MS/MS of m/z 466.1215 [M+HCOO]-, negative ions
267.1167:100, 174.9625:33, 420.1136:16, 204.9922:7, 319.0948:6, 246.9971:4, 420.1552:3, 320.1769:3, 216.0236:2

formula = C20H24ClN3O3S
precursor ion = C21H25ClN3O5S-
smiles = CN(C1CCN(Cc2ccccc2)CC1)S(=O)(=O)c1cc(Cl)cc(C(N)=O)c1
name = 3-[(1-benzylpiperidin-4-yl)(methyl)sulfamoyl]-5-chlorobenzamide
instrument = Bruker timsTOF Pro 2
collision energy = 40 eV
ccs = 221.4
